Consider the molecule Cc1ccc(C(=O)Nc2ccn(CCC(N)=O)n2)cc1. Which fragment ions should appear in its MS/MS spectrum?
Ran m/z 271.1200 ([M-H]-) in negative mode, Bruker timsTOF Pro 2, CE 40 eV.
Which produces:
intense:
200.0824, 108.0202
moderate:
159.0549, 91.0550
